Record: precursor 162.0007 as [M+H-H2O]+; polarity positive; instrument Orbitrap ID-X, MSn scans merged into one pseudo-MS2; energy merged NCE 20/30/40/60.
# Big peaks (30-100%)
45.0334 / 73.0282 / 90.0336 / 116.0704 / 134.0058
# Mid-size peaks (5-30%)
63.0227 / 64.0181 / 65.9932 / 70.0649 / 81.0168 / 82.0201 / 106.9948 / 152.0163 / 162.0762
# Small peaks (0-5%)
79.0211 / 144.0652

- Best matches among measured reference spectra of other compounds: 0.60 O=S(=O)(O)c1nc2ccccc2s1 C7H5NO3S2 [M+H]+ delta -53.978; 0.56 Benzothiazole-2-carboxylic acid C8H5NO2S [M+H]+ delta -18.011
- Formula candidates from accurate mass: C8H5NO2S (-0.6 ppm)
- Give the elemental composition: C8H5NO2S
- Elemental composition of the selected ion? C8H4NOS+
- Main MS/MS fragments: 134.0058 C7H4NS+
- Which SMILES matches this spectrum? c1ccc2scc(C(=O)O)c2n1
- Compound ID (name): thieno[3,2-b]pyridine-3-carboxylic acid
